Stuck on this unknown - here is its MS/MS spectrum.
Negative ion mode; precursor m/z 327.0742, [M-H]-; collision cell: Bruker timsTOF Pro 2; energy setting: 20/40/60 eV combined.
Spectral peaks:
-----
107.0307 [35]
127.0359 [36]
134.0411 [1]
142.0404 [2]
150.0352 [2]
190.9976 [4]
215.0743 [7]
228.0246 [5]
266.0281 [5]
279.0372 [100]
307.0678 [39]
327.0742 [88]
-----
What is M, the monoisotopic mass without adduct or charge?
328.0806
What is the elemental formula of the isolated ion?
C13H13F2N4O2S-
What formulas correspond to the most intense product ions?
307.0678 C13H12FN4O2S-; 279.0372 C11H8FN4O2S-; 266.0281 C10H7FN4O2S-; 127.0359 C7H5F2-; 107.0307 C7H4F-
Label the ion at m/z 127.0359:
C7H5F2-
NEUTRAL_LOSSES:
FH (hydrogen fluoride) to 307.0678
Write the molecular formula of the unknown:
C13H14F2N4O2S
What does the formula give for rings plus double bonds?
8
Notes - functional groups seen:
aniline nitrogen, sulfonamide, benzene ring, aryl fluoride
Proposed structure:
Cc1cc(S(=O)(=O)Nc2nc3n(n2)CCCC3)c(F)cc1F
